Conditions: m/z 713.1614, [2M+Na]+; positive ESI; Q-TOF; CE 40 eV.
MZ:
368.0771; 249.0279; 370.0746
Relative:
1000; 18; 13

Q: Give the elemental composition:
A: C13H14F3N5OS
